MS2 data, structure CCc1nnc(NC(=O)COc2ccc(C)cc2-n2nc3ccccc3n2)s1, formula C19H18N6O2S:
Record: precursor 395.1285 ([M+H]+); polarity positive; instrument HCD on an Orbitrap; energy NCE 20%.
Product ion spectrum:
w (0-5%): m/z 142.0434 [C5H8N3S+]
m (5-30%): m/z 170.0383 [C6H8N3OS+],395.1285 [C19H19N6O2S+]
s (30-100%): m/z 238.0974 [C14H12N3O+],266.0921 [C15H12N3O2+]
